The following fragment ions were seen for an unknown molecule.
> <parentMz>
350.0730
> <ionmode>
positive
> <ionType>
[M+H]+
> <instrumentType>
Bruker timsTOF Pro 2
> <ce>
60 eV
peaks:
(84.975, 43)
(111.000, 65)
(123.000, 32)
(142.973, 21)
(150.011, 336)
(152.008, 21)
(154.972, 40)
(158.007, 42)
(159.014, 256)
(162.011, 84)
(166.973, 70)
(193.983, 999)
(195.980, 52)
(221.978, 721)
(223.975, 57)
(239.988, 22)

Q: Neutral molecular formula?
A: C16H16ClN3O2S
Q: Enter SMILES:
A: NC(=O)C1CCN(C(=O)c2csc(-c3cccc(Cl)c3)n2)CC1
